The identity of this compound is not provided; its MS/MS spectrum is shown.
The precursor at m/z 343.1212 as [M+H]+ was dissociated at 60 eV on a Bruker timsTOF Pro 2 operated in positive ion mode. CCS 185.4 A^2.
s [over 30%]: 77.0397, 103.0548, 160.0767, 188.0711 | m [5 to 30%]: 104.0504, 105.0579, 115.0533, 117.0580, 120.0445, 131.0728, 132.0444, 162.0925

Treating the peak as [M+H]+ leaves a neutral of 343.1212 - 1.0073 = 342.1139 Da.
Of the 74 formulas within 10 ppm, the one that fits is C19H19ClN2O2 (+1.2 ppm, RDBE 11).
With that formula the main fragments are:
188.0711 C11H10NO2+, loss of C8H10ClN
160.0767 C10H10NO+, loss of C9H10ClNO
132.0444 C8H6NO+, loss of C11H14ClNO
131.0728 C9H9N+, loss of C10H11ClNO2
120.0445 C7H6NO+, loss of C12H14ClNO
117.0580 C8H7N+, loss of C11H13ClNO2
104.0504 C7H6N+, loss of C12H14ClNO2
103.0548 C8H7+, loss of C11H13ClN2O2
77.0397 C6H5+, loss of C13H15ClN2O2; phenyl
Rough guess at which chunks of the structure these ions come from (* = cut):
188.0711 *C(=O)c1ccc(N2CCCC2=O)cc1
160.0767 *c1ccc(N2CCCC2=O)cc1
132.0444 *CNC(=O)c1ccc(*)cc1
120.0445 *NC(=O)c1ccc(*)cc1
Solution: N-[2-(3-chlorophenyl)ethyl]-4-(2-oxopyrrolidin-1-yl)benzamide (C19H19ClN2O2), SMILES O=C(NCCc1cccc(Cl)c1)c1ccc(N2CCCC2=O)cc1.
